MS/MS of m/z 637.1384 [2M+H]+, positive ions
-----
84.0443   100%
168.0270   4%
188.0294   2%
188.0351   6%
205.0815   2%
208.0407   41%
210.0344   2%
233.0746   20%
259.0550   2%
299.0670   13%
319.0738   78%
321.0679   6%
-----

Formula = C13H13F3N2O2S
Fragments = 84.0443 C4H6NO+
Smiles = Cc1ccc(NC(=O)C2CCC(=O)N2)c(SC(F)(F)F)c1
Instrument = Bruker timsTOF Pro 2
Collision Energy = 40 eV
Ccs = 225.8
